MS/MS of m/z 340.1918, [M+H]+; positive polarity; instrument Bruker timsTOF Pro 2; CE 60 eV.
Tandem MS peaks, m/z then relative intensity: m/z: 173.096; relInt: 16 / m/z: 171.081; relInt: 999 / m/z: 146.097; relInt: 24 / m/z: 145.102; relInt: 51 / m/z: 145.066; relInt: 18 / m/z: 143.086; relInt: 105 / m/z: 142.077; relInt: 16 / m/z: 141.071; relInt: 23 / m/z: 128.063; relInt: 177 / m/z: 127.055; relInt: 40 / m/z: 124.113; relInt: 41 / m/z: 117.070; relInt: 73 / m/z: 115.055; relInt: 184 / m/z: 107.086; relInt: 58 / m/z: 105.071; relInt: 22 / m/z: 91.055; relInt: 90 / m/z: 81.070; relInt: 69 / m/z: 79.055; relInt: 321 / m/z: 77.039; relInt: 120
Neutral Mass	339.1834
Candidate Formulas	C21H25NO3 (+3.2 ppm), C15H27F2NO5 (-3.6 ppm), C16H26ClN5O (+5.7 ppm), C16H31F2NS2 (-6.1 ppm), C18H27ClFN3 (-9.5 ppm); 30 CHNOPSFCl formulas within 10 ppm
Formula	C21H25NO3
Fragments	171.081 C12H11O+; 128.063 C10H8+; 115.055 C9H7+; 79.055 C6H7+; 77.039 C6H5+
Diagnostic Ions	91.055 = benzyl/tropylium; 77.039 = phenyl
Smiles	C12CCC(C1)C(CO)C2NC(=O)Cc1coc2cc3c(cc12)CCC3
